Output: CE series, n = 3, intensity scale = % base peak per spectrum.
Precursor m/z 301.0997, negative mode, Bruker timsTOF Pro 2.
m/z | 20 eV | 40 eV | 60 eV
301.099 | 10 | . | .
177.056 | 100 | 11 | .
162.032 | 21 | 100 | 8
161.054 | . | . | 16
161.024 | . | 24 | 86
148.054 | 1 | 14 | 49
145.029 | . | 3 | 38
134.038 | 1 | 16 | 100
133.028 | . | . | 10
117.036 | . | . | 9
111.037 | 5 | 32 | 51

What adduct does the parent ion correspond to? [M-H]-. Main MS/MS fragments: 177.056 C10H9O3-; 161.054 C9H6FN2-; 145.029 C9H5O2-; 111.037 C5H4FN2-. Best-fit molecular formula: C16H15FN2O3. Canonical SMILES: COc1ccc2c(c1)CC(C(=O)Nc1ccc(F)cn1)CO2.
